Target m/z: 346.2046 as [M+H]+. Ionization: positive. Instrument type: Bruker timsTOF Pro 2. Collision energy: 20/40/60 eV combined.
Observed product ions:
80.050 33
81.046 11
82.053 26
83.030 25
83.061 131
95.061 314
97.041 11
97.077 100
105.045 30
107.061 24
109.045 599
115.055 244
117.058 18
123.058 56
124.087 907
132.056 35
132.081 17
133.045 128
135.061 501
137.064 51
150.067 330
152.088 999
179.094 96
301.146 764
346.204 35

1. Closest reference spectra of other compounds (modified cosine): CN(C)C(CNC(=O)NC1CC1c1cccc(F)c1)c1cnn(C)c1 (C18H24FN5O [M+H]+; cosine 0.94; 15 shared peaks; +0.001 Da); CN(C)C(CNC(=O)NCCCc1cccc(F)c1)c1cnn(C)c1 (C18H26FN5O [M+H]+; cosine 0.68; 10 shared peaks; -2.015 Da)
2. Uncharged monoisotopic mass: 345.1965
3. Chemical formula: C18H24FN5O
4. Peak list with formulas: 301.146 C16H18FN4O+; 152.088 C9H11FN+; 135.061 C9H8F+; 124.087 C6H10N3+; 109.045 C7H6F+
5. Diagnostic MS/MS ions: 109.045 = fluorobenzyl
6. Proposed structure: CN(C)C(CNC(=O)NC1CC1c1ccc(F)cc1)c1cnn(C)c1
